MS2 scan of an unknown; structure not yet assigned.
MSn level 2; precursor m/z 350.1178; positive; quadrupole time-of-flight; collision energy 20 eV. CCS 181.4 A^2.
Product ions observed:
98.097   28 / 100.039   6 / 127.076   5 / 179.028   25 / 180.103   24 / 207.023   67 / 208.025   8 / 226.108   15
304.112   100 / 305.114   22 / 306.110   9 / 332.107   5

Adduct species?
[M+H]+
Formula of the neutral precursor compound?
C16H19N3O4S
Proposed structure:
O=C(CCc1nc(-c2cccs2)no1)NC1(C(=O)O)CCCCC1
